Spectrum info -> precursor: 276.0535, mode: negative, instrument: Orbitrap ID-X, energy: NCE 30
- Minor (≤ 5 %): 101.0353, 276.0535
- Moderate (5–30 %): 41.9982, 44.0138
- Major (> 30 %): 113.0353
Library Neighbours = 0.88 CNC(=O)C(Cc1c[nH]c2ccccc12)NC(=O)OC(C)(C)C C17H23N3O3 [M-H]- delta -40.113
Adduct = [M-H]-
Formula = C13H12ClN3O2
Class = Organoheterocyclic compounds > Azolidines > Imidazolidines
Smiles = CN1C(=O)NC(Cc2c[nH]c3c(Cl)cccc23)C1=O
Name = Necrostatin 2
